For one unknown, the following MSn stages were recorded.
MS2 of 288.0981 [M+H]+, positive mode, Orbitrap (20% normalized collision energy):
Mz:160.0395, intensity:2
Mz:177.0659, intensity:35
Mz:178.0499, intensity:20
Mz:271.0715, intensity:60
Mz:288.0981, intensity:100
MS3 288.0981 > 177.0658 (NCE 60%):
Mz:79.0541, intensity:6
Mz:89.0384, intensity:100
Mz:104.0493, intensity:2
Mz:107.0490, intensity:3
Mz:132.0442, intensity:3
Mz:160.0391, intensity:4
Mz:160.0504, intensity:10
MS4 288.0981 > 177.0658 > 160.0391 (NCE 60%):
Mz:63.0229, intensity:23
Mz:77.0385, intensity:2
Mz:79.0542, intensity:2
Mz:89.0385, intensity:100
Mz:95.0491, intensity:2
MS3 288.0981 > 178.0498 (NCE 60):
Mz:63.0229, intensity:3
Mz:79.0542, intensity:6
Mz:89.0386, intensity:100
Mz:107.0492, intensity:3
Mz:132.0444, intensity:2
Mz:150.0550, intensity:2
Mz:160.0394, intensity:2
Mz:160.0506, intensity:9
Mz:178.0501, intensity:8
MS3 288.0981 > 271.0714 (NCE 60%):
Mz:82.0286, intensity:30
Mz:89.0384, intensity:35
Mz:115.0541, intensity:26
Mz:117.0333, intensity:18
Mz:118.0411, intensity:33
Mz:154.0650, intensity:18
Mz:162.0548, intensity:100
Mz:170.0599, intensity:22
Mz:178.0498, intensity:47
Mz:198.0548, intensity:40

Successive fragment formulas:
C14H14N3O4+ -(C5H5NO2)-> C9H9N2O2+ -(H3N)-> C9H6NO2+
C14H14N3O4+ -(H3N)-> C14H11N2O4+
Q: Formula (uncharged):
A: C14H13N3O4
Q: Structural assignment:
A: NCc1cccc2c1C(=O)N(C1CCC(=O)NC1=O)C2=O
